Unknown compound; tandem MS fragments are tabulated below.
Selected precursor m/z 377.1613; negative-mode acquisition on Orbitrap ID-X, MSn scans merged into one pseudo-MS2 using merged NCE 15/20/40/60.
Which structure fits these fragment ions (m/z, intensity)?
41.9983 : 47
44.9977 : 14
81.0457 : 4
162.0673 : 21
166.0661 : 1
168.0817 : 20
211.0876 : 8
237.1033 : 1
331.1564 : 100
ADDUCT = [M+HCOO]-
NEUTRAL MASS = 332.1637
PRECURSOR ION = C21H21N4O3-
FRAGMENTS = 331.1564 C20H19N4O-; 211.0876 C13H11N2O-; 168.0817 C12H10N-; 162.0673 C8H8N3O-; 81.0457 C4H5N2-; 41.9983 CNO-
NEUTRAL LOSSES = CH2O2 (formic acid from the adduct) to 331.1564
DIAGNOSTIC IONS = 41.9983 = cyanate
FORMULA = C20H20N4O
RDBE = 13
GROUPS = amide, benzene ring, pyridine, imidazole
SMILES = O=C(NC1CCc2nc[nH]c2C1)c1cc(C2CC2)nc2ccccc12
